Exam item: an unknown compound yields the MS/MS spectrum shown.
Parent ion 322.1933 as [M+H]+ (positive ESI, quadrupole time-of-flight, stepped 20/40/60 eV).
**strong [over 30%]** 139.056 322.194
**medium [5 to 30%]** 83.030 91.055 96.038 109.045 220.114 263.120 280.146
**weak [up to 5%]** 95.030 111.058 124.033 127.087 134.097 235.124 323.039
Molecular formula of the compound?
C17H24FN3O2
In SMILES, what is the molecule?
COc1cc(F)cc(CN2CCC3C(C2)NC(=O)N3C(C)C)c1
